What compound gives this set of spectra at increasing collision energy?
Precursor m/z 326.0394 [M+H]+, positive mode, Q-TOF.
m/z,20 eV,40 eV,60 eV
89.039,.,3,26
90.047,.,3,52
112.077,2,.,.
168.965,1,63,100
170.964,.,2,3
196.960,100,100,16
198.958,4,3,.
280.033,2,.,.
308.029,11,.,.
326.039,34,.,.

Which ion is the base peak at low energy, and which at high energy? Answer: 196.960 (C8H6BrO+) and 168.965 (C7H6Br+), respectively.
1. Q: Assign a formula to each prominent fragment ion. 308.029 C14H15BrNO2+; 196.960 C8H6BrO+; 168.965 C7H6Br+; 90.047 C7H6+; 89.039 C7H5+
2. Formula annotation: C14H16BrNO3
3. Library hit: 1-(3-bromo-2-methylbenzoyl)piperidine-3-carboxylic acid
4. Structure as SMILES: Cc1c(Br)cccc1C(=O)N1CCCC(C(=O)O)C1
